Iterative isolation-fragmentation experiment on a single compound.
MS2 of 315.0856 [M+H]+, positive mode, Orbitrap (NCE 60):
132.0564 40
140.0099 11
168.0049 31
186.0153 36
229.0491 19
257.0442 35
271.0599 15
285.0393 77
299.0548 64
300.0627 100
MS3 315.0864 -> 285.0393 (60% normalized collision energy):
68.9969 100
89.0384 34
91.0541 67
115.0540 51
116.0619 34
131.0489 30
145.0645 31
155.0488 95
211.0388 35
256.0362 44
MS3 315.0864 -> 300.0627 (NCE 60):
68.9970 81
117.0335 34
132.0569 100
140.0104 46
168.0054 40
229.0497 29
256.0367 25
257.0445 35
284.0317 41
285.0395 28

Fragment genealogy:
C17H15O6+ -(C2H6)-> C15H9O6+
C17H15O6+ -(CH3)-> C16H12O6+
{"formula": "C17H14O6", "class": "Isoflavonoids", "np_class": "Shikimates and Phenylpropanoids > Isoflavonoids", "smiles": "COc1ccc(-c2coc3cc(O)c(OC)c(O)c3c2=O)cc1", "name": "Irisolidone"}
